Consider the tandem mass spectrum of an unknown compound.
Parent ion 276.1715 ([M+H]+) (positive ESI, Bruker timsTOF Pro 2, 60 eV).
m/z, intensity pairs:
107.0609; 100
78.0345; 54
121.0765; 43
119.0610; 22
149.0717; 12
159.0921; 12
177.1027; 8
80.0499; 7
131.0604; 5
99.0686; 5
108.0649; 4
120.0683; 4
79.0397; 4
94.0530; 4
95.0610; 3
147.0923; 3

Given [M+H]+, one obtains M = 276.1715 - 1.0073 = 275.1642 Da.
A 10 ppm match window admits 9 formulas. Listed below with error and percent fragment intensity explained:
C8H21N9S +0.6 ppm, 74%
C12H22FN3O3 -1.1 ppm, 8%
C15H21N3O2 +3.1 ppm, 97%
C10H22ClN7 +6.2 ppm, 12%
C8H18FN9O +8.7 ppm, 84%
Selected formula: C15H21N3O2 (error +3.1 ppm, RDBE 7).
With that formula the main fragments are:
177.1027 C10H13N2O+, loss of C5H9NO
159.0921 C10H11N2+, loss of C5H11NO2
149.0717 C8H9N2O+, loss of C7H13NO
131.0604 C8H7N2+, loss of C7H15NO2
121.0765 C7H9N2+, loss of C8H13NO2
119.0610 C7H7N2+, loss of C8H15NO2
107.0609 C6H7N2+, loss of C9H15NO2
80.0499 C5H6N+, loss of C10H16N2O2
78.0345 C5H4N+, loss of C10H18N2O2
Cleavage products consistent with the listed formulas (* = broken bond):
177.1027 *C1(O)CCCN(c2ccccn2)C1
159.0921 *C1(*)CCCN(c2ccccn2)C1
80.0499 *c1ccccn1
78.0345 *c1ccccn1
Record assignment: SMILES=O=C(N1CCCC1)C1(O)CCCN(c2ccccn2)C1; formula=C15H21N3O2
Mirror-image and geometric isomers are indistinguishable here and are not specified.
